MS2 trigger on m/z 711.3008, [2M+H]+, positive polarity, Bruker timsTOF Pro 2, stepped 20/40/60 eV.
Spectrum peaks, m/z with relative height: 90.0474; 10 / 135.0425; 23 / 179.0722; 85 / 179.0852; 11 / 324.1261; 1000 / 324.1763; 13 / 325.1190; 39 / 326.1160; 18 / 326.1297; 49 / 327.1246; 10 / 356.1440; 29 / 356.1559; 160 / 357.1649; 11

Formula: C17H25NO5S
Smiles: COC(=O)c1cc(CNS(=O)(=O)CC2CCCCC2)ccc1OC
